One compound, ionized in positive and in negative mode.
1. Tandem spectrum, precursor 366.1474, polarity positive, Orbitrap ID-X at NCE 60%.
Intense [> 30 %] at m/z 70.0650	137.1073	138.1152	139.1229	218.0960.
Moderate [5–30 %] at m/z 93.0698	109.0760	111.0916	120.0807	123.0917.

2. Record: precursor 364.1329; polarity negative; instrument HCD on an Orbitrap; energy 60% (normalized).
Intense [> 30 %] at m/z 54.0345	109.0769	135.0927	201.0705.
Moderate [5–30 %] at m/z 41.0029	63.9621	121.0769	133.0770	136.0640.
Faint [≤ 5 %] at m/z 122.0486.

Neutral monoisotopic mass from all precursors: 365.1401 from 366.1474 as [M+H]+; 365.1402 from 364.1329 as [M-H]-.
{"formula": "C17H23N3O4S", "fragments": "from the [M+H]+ precursor, 218.0960 C8H16N3O2S+, 139.1229 C8H15N2+, 138.1152 C8H14N2+, 137.1073 C8H13N2+, 123.0917 C7H11N2+", "smiles": "N(C(C(=O)O)c1cccc(C)c1)S(=O)(=O)c1c(CC)nn(C)c1CC"}
